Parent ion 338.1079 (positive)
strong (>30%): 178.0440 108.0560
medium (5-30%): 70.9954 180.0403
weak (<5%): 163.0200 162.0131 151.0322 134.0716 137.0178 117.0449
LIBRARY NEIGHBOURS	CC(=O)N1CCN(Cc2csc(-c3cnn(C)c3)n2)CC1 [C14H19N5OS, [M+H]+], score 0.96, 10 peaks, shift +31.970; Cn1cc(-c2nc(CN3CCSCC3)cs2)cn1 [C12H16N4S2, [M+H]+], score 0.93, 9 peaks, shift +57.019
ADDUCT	[M+H]+
NEUTRAL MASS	337.0997
FORMULA	C17H15N5OS
FRAGMENTS	178.0440 C8H8N3S+
RDBE	13
SMILES	n1cn(Cc2csc(-c3cnn(C)c3)n2)c(=O)c2cc(C)ccc12
INSTRUMENT	Bruker timsTOF Pro 2
COLLISION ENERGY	40 eV
CCS	180.2
